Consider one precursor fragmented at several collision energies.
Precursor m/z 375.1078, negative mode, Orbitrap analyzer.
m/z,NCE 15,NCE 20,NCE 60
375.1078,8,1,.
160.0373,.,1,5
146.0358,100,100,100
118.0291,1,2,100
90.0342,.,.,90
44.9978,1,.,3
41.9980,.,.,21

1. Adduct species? [M-H]-
2. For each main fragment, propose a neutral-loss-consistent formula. 146.0358 C7H4N3O-, 90.0342 C6H4N-, 41.9980 CNO-
3. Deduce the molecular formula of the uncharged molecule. C18H15F3N4O2
4. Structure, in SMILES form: O=C(CCCn1nnc2ccccc2c1=O)Nc1ccc(C(F)(F)F)cc1
